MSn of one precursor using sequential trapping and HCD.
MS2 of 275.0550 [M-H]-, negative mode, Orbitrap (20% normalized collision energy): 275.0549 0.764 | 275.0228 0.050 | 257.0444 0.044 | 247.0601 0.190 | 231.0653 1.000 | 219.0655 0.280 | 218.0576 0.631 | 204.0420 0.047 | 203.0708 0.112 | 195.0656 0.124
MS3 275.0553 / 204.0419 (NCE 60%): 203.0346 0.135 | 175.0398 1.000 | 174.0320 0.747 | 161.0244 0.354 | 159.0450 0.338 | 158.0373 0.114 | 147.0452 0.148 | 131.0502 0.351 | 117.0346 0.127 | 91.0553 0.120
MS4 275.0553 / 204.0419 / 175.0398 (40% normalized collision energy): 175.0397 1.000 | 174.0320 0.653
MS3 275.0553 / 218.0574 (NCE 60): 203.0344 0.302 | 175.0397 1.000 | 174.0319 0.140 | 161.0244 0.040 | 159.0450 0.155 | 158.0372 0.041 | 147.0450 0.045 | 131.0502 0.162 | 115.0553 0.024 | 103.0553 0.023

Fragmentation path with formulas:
C14H11O6-, minus C3H3O2 gives C11H8O4-, minus CHO gives C10H7O3-
C14H11O6-, minus C2HO2 gives C12H10O4-
formula	C14H12O6
class	Benzofurans / Benzofuranones
smiles	COc1cc(O)c2c(c1)C1(OC2=O)C(C)=CC(=O)C1O
name	Talaroflavone
main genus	Alternaria
